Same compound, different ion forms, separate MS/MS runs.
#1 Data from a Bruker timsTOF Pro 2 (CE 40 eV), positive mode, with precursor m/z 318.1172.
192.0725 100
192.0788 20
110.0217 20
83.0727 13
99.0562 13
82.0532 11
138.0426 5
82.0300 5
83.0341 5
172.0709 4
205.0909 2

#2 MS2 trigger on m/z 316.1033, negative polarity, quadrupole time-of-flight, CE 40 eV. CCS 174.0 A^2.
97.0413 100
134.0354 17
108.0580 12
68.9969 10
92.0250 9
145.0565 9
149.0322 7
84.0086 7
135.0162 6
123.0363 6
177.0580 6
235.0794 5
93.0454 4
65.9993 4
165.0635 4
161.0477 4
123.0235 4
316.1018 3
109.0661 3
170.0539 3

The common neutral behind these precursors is 317.1099 from 318.1172 as [M+H]+; 317.1106 from 316.1033 as [M-H]-.
- Suggest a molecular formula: C12H14F3N5O2
- Product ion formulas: from the [M+H]+ precursor, 192.0725 C7H9F3N3+; 99.0562 C4H7N2O+; 82.0532 C4H6N2+
- What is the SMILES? c1(NC(=O)C(C)Nc2cnn(CC(F)(F)F)c2)cc(C)no1
